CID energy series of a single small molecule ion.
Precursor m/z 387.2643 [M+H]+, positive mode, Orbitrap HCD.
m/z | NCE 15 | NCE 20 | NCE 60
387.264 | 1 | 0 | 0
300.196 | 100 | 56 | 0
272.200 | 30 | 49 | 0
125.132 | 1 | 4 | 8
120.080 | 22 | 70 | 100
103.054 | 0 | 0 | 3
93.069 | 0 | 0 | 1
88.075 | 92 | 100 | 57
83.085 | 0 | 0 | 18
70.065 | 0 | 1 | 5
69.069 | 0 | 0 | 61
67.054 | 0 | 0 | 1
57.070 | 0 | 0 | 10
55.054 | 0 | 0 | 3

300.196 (C19H26NO2+) is most intense at low collision energy but is overtaken by 120.080 (C8H10N+) at high collision energy.
What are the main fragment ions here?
300.196 C19H26NO2+; 272.200 C18H26NO+; 120.080 C8H10N+; 88.075 C4H10NO+; 83.085 C6H11+; 69.069 C5H9+
Q: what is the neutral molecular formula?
C23H34N2O3
What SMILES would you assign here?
CC(C)C1CCC(C(=O)NC(Cc2ccccc2)C(=O)N2CCOCC2)CC1
